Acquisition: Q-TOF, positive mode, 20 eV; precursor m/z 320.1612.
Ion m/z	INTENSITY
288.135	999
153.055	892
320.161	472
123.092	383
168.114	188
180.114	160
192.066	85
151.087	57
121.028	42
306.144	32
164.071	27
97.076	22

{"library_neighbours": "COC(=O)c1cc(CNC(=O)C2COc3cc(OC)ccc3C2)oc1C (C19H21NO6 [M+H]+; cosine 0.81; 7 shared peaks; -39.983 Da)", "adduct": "[M+H]+", "candidate_formulas": "C8H23ClFN7O3 (+1.3 ppm), C17H17N7 (-1.9 ppm), C16H21N3O4 (+2.2 ppm), C10H22N7O3P (+5.5 ppm), C13H22F5NO2 (-9.9 ppm); 31 CHNOPSFCl formulas within 10 ppm", "formula": "C16H21N3O4", "smiles": "C(NC(=O)C(C)c1c(C)n[nH]c1C)c1cc(C(=O)OC)c(C)o1"}
